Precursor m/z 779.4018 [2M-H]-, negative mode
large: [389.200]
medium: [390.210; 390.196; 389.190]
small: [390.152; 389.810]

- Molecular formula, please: C23H26N4O2
- Which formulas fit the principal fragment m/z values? 389.200 C23H25N4O2-
- Instrument: Bruker timsTOF Pro 2
- CE: 20 eV
